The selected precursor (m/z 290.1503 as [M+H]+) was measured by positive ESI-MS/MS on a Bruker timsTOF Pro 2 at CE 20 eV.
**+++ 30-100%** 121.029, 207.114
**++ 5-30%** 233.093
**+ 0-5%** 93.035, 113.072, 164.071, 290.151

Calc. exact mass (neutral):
289.1426
Molecular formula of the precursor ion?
C15H20N3O3+
Base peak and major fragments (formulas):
233.093 C12H13N2O3+; 207.114 C11H15N2O2+; 121.029 C7H5O2+
Annotation, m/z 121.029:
C7H5O2+
Neutral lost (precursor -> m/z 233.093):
C3H7N
Determine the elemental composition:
C15H19N3O3
What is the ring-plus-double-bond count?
8
Structural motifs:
amide, phenol, urea, benzene ring, piperazine
Output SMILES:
O=C(NC1CC1)N1CCN(C(=O)c2cccc(O)c2)CC1
